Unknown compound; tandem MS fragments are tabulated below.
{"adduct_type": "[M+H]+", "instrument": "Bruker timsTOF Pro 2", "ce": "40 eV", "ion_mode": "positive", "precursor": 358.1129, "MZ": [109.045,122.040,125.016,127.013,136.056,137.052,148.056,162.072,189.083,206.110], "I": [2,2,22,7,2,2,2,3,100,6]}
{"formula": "C19H17ClFN3O", "smiles": "O=C(Cc1ccc(Cl)cc1)NCCc1ccn(-c2ccc(F)cc2)n1"}
